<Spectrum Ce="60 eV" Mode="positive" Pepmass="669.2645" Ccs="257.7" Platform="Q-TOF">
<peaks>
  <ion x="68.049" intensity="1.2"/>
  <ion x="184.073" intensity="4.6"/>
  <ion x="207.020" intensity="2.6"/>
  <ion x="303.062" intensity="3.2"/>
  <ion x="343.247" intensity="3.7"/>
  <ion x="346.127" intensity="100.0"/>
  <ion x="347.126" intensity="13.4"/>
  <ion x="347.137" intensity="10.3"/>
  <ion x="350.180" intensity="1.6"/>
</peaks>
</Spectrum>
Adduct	[2M+Na]+
Formula	C17H17N5O2
Fragments	346.127 C17H17N5NaO2+
Groups	amide, lactam, benzene ring, indole, pyrazole
Smiles	Cn1cc(N2CCC(NC(=O)c3ccc4cc[nH]c4c3)C2=O)cn1
